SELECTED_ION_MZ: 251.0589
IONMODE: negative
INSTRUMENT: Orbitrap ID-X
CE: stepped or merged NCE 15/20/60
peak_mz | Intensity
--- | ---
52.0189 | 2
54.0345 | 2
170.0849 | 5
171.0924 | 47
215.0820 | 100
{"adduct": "[M+Cl]-", "candidate_formulas": "C9H16ClF3 (+1.1 ppm), C12H12N2O2 (-1.8 ppm), C7H13ClN6 (+2.2 ppm), C7H12F4N2O (+4.3 ppm)", "formula": "C12H12N2O2", "fragments": "215.0820 C12H11N2O2-; 171.0924 C11H11N2-; 170.0849 C11H10N2-", "smiles": "Cc1cccc(-c2nc(C(=O)O)c(C)[nH]2)c1"}
